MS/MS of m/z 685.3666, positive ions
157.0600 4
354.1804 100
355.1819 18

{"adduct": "[2M+Na]+", "formula": "C18H25N3O3", "name": "ethyl 2-[4-(pyrrolidine-1-carbonyl)piperidin-1-yl]pyridine-3-carboxylate", "smiles": "CCOC(=O)c1cccnc1N1CCC(C(=O)N2CCCC2)CC1", "instrument": "Bruker timsTOF Pro 2", "collision_energy": "60 eV", "ccs": "251.6"}
